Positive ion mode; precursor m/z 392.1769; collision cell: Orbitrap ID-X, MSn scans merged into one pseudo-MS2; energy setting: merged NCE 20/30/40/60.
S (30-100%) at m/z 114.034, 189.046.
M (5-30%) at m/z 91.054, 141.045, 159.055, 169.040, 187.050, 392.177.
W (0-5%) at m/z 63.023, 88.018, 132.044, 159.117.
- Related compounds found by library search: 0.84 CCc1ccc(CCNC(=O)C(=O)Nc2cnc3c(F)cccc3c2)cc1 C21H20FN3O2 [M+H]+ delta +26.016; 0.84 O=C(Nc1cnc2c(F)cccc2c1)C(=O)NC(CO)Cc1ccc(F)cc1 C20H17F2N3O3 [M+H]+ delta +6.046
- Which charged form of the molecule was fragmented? [M+H]+
- Monoisotopic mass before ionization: 391.1696
- Identify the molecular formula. C23H22FN3O2
- Which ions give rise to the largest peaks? 189.046 C10H6FN2O+, 169.040 C10H5N2O+, 141.045 C9H5N2+
- Determine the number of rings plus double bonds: 14
- Resolved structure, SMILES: O=C(NCC1(c2ccccc2)CCCC1)C(=O)Nc1cnc2c(F)cccc2c1
